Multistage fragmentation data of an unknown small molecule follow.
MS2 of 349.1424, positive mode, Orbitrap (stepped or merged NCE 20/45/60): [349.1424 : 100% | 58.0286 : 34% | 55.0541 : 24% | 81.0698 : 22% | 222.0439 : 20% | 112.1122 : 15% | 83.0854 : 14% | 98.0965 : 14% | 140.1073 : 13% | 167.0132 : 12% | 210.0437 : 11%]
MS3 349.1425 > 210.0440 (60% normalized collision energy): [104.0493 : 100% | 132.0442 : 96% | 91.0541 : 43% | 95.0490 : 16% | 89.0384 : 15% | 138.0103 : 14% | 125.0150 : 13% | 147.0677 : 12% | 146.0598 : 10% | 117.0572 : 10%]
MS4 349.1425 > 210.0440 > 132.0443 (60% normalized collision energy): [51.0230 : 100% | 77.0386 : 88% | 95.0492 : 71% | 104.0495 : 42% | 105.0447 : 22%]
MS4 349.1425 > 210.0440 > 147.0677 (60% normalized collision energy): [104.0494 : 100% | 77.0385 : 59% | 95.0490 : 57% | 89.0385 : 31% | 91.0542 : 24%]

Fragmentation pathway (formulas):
C17H22ClN4O2+ -(C8H13NO)-> C9H9ClN3O+
1. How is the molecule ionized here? [M+H]+
2. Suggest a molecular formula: C17H21ClN4O2
3. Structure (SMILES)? COc1cc(-c2cn(CC(=O)NC3CCCCC3)nn2)ccc1Cl
